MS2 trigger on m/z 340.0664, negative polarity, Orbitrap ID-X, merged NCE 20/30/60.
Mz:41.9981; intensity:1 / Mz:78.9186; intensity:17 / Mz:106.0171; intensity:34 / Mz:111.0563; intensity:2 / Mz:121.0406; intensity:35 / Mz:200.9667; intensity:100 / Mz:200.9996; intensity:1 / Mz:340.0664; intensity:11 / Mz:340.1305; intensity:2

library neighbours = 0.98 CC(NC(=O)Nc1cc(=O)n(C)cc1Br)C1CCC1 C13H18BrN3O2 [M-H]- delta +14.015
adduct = [M-H]-
neutral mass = 341.0739
formula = C14H20BrN3O2
fragments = 200.9667 C6H6BrN2O-, 121.0406 C6H5N2O-, 78.9186 Br-
groups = urea, pyridine, aryl bromide
smiles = CC(C)C1(CNC(=O)Nc2cc(=O)n(C)cc2Br)CC1
